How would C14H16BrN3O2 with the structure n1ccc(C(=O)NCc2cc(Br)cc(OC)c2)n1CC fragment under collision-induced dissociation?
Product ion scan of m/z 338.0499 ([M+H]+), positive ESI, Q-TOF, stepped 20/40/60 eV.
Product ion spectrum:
mz,norm. int.,annotation
338.0502,54.0,C14H17BrN3O2+
198.9759,100.0,C8H8BrO+
168.9655,12.2,C7H6Br+
95.0246,5.8,C4H3N2O+
92.0622,5.9,C7H8+
91.0549,12.2,C7H7+
90.0471,11.6,C7H6+
89.0396,5.8,C7H5+
